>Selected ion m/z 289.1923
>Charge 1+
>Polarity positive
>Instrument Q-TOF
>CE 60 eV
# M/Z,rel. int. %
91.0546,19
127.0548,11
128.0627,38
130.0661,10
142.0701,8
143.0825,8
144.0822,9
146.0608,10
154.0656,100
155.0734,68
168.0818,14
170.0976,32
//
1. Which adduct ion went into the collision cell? [M+H]+
2. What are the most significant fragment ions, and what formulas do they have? 155.0734 C11H9N+; 154.0656 C11H8N+; 128.0627 C10H8+
3. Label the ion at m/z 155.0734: C11H9N+
4. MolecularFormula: C17H24N2O2
5. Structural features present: amide; methoxy; aniline nitrogen; benzene ring; pyrrolidine
6. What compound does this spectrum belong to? 1-{2-[2-(methoxymethyl)azetidine-1-carbonyl]-4-methylphenyl}pyrrolidine
7. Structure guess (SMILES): COCC1CCN1C(=O)c1cc(C)ccc1N1CCCC1
